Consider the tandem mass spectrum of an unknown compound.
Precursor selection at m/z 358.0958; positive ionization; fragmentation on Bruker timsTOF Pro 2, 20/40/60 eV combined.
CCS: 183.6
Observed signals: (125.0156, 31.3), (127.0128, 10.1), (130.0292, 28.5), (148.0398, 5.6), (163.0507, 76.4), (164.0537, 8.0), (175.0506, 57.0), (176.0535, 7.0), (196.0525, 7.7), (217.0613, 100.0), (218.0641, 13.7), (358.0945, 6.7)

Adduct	[M+H]+
Neutral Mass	357.0880
Precursor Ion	C18H17ClN3O3+
Fragments	217.0613 C11H9N2O3+, 175.0506 C9H7N2O2+, 163.0507 C8H7N2O2+
Diagnostic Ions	125.0156 = chlorobenzyl
Formula	C18H16ClN3O3
Rdbe	12
Groups	amide, benzene ring, aryl chloride
Smiles	O=C(CCn1[nH]c(=O)c2ccccc2c1=O)NCc1cccc(Cl)c1
